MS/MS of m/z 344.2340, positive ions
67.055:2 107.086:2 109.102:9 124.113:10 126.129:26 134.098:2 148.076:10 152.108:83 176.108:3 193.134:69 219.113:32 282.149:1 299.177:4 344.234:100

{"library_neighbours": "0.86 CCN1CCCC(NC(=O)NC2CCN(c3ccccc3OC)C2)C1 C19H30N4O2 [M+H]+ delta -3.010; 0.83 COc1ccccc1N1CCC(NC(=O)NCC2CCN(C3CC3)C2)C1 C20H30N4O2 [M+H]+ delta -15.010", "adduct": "[M+H]+", "candidate_formulas": "C17H30FN3O3 (-1.2 ppm), C20H29N3O2 (+2.2 ppm), C13H26FN9O (+6.7 ppm); 21 CHNOPSFCl formulas within 10 ppm", "formula": "C20H29N3O2", "fragments": "299.177 C18H23N2O2+; 219.113 C12H15N2O2+; 193.134 C11H17N2O+; 152.108 C9H14NO+; 148.076 C9H10NO+; 126.129 C8H16N+; 124.113 C8H14N+; 109.102 C8H13+", "groups": "amide; urea; benzene ring; pyrrolidine", "smiles": "C1CC(C2CCCN2C(=O)NCCc2cccc(C(=O)N(C)C)c2)C1", "instrument": "Bruker timsTOF Pro 2", "collision_energy": "20 eV", "ccs": "179.9"}
